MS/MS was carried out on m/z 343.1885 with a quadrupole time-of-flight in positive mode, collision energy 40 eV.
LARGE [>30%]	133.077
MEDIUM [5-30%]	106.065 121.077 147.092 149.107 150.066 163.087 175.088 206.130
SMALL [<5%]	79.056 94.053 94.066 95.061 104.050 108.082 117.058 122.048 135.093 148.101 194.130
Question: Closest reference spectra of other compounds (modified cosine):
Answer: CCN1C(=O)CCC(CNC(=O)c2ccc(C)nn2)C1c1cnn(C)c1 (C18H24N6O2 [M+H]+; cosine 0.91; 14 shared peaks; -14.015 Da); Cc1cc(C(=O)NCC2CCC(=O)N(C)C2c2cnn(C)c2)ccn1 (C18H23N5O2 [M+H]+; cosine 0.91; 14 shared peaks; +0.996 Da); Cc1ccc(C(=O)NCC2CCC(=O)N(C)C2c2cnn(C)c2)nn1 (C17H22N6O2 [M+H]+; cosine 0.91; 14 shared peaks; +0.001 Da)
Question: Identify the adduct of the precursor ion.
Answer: [M+H]+
Question: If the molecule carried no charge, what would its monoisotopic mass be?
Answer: 342.1804
Question: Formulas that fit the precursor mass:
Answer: C9H24ClFN10O (+1.5 ppm), C17H22N6O2 (+2.3 ppm), C12H22F4N6O (+6.1 ppm), C12H20F2N10 (-8.3 ppm), C14H23F5N4 (-9.0 ppm); 46 CHNOPSFCl formulas within 10 ppm
Question: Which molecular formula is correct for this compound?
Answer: C17H22N6O2
Question: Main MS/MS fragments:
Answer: 206.130 C11H16N3O+; 175.088 C10H11N2O+; 163.087 C9H11N2O+; 150.066 C7H8N3O+; 149.107 C9H13N2+; 147.092 C9H11N2+; 133.077 C8H9N2+; 121.077 C7H9N2+
Question: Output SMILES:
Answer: Cc1cc(C(=O)NCC2CCC(=O)N(C)C2c2cnn(C)c2)cnn1
